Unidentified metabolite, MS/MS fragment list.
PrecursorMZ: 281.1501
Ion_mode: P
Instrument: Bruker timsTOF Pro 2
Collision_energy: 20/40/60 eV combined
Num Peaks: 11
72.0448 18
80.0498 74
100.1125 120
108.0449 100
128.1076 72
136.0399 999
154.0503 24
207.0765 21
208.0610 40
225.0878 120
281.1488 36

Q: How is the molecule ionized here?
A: [M+H]+
Q: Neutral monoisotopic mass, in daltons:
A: 280.1423
Q: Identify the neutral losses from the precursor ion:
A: C4H8 (butene) to 225.0878
Q: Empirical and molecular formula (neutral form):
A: C14H20N2O4
Q: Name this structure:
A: 1-(tert-butylcarbamoyl)ethyl 6-methyl-2-oxo-1,2-dihydropyridine-3-carboxylate
Q: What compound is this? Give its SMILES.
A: Cc1ccc(C(=O)OC(C)C(=O)NC(C)(C)C)c(=O)[nH]1
